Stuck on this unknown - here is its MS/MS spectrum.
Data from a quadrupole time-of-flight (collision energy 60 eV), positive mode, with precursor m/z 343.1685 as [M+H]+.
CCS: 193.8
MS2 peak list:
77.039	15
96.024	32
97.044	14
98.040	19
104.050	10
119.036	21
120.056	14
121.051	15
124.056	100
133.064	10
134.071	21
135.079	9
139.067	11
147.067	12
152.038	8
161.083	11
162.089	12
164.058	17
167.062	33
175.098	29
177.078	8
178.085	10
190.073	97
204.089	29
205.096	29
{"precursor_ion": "C17H20FN6O+", "formula": "C17H19FN6O", "rdbe": "11", "smiles": "CC(NC(=O)c1cc(C(C)(C)C)n2ncnc2n1)c1cncc(F)c1"}
